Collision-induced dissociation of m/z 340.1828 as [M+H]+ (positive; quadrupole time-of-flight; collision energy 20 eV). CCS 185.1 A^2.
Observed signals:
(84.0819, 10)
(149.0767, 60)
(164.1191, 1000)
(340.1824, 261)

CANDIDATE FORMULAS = C20H22FN3O (+2.5 ppm), C15H28F2NO3P (-5.8 ppm), C15H25N5O2S (+7.7 ppm); 31 CHNOPSFCl formulas within 10 ppm
FORMULA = C20H22FN3O
FRAGMENTS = 149.0767 C10H10F+
SMILES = O=C(C1CC(c2ccc(F)cc2)C1)N1CCCCC1c1ncccn1
NAME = 2-{1-[3-(4-fluorophenyl)cyclobutanecarbonyl]piperidin-2-yl}pyrimidine
